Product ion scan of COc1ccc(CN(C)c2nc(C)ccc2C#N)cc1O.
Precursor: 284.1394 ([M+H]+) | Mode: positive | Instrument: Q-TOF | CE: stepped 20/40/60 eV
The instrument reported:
>30% at m/z 137.0605 [C8H9O2+].
5-30% at m/z 94.0421 / 122.0367.
<5% at m/z 160.0874 [C9H10N3+].
